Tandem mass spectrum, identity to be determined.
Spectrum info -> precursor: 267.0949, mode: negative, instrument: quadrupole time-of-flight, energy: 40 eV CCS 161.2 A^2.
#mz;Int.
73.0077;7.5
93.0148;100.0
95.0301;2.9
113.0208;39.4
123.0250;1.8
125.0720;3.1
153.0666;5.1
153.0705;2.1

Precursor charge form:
[M-H]-
Exact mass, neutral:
268.1023
The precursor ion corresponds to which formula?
C13H13F2N2O2-
Main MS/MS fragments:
153.0666 C7H9N2O2-, 125.0720 C6H9N2O-, 113.0208 C6H3F2-, 93.0148 C6H2F-, 73.0077 C6H-
What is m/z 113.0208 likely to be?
C6H3F2-
To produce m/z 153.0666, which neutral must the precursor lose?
C6H4F2
Give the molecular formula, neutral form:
C13H14F2N2O2
Unsaturation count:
7
Structural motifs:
amide; benzene ring; aryl fluoride
What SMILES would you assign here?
O=C(CNC(=O)c1ccc(F)cc1F)NCC1CC1
